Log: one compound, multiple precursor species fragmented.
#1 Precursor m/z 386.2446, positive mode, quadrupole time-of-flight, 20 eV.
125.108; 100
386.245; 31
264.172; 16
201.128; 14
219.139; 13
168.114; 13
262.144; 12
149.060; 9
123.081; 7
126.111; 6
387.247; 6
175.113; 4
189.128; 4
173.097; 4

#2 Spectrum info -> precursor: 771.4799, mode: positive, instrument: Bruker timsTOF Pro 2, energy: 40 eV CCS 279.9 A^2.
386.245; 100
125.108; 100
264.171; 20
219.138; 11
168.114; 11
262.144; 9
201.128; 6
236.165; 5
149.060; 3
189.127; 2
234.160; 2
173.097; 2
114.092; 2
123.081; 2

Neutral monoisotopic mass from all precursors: 385.2373 from 386.2446 as [M+H]+, 385.2363 from 771.4799 as [2M+H]+.
Question: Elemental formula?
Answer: C22H31N3O3
Question: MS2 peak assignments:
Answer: from the [2M+H]+ precursor, 386.245 C22H32N3O3+; 264.171 C14H22N3O2+; 219.138 C14H19O2+; 168.114 C8H14N3O+; 125.108 C7H13N2+
Question: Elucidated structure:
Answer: COc1ccc(C)cc1C1(CNC(=O)NC2CCCCC2C#N)CCOCC1
Question: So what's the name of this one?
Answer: 1-(2-cyanocyclohexyl)-3-{[4-(2-methoxy-5-methylphenyl)oxan-4-yl]methyl}urea
